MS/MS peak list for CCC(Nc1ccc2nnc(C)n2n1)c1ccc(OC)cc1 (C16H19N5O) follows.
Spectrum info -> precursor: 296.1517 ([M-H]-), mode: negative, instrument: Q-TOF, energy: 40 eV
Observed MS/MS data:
m/z:
252.0893 209.0579 133.0524 118.0299
Relative intensity:
100 3 26 13
CCS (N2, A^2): 176.3
